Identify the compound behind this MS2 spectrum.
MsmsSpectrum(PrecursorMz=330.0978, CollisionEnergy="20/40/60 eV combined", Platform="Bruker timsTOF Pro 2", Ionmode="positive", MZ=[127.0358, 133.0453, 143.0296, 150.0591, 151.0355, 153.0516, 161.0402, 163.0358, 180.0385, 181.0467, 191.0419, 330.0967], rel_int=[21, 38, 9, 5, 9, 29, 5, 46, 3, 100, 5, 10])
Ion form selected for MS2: [M+H]+. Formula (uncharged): C15H17F2NO3S. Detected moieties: amide, sulfone, benzene ring, aryl fluoride. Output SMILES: c1cc(F)c(F)c(C2CC2C(=O)NC2CCCS(=O)(=O)C2)c1.
